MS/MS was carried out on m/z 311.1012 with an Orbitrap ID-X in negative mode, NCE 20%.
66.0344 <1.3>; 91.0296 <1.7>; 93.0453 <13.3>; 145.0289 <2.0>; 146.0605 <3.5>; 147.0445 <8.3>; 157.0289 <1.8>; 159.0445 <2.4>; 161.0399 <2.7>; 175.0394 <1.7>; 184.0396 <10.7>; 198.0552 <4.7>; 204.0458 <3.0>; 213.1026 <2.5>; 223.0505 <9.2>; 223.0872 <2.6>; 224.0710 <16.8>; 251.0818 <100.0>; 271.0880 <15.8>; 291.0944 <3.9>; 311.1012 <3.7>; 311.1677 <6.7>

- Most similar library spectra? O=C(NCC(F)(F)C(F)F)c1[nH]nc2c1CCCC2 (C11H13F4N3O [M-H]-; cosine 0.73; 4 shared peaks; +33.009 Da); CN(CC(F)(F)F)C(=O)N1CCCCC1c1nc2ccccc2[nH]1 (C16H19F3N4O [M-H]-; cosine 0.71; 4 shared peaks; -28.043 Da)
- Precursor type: [M-H]-
- Formulas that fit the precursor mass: C15H15F3N2O2 (-0.3 ppm), C11H21ClN2O6 (-1.1 ppm), C13H20N4OS2 (+2.0 ppm), C17H19ClF2O (-2.5 ppm); 30 CHNOPSFCl formulas within 5 ppm
- Identify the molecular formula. C15H15F3N2O2
- Contained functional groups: amide, nitrile, benzene ring, trifluoromethyl
- Candidate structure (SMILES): N#CCCCNC(=O)C1Cc2ccccc2OC1C(F)(F)F
